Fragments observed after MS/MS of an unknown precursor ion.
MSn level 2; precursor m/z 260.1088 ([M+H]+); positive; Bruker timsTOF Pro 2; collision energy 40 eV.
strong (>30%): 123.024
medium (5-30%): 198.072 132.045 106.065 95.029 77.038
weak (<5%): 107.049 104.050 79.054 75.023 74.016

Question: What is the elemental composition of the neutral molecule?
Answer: C15H14FNO2
Question: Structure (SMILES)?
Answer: COCc1ccc(NC(=O)c2ccccc2F)cc1
